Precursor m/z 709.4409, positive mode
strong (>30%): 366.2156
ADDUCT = [2M+Na]+
NEUTRAL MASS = 343.2260
FORMULA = C20H29N3O2
INSTRUMENT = Bruker timsTOF Pro 2
COLLISION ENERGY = 40 eV
CCS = 266.0
